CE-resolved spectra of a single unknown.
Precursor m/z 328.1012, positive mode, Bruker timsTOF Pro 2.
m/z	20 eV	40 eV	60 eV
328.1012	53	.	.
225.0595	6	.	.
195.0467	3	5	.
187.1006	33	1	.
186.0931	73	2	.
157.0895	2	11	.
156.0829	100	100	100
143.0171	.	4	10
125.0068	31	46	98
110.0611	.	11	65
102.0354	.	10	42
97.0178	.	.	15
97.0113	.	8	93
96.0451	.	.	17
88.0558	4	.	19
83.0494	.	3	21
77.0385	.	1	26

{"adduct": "[M+H]+", "formula": "C15H18FNO4S", "smiles": "O=C(N1CC(F)C1)C1(S(=O)(=O)c2ccccc2)CCOCC1"}
